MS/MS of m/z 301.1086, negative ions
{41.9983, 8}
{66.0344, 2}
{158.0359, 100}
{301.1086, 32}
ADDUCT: [M-H]-
CANDIDATE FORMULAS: C10H18N6O3S (-0.8 ppm), C10H24ClN2O4P (-1.1 ppm), C11H11FN10 (+2.2 ppm), C18H14N4O (-2.9 ppm), C10H16ClFN8 (-3.9 ppm); 21 CHNOPSFCl formulas within 5 ppm
FORMULA: C18H14N4O
SMILES: O=C(Nc1nc2ccccc2[nH]1)c1cccc(-n2cccc2)c1
NAME: MKI-1
INSTRUMENT: Orbitrap ID-X, MSn scans merged into one pseudo-MS2
COLLISION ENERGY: NCE 20/40/45/60 merged
